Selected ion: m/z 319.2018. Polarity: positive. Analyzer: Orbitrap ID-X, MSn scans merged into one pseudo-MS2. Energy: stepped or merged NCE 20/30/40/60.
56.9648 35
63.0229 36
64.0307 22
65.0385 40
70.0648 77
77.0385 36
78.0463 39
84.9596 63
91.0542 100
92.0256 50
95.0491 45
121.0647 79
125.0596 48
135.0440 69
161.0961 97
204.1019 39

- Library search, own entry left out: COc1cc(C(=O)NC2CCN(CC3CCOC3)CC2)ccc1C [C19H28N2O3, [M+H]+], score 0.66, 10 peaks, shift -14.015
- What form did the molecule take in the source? [M+H]+
- If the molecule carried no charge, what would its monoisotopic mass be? 318.1943
- Formula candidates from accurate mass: C18H26N2O3 (+0.6 ppm), C16H28F2N2S (+1.2 ppm), C8H24F2N8O3 (+1.8 ppm), C12H27N6O2P (+3.8 ppm); 9 CHNOPSFCl formulas within 5 ppm
- Neutral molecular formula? C18H26N2O3
- Fragmentation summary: 161.0961 C11H13O+; 121.0647 C8H9O+; 92.0256 C6H4O+; 91.0542 C7H7+; 70.0648 C4H8N+
- Moieties: methoxy, urea, benzene ring, pyrrolidine
- Resolved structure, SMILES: COc1ccc(C2CCCN2C(=O)NCC2CCOCC2)cc1
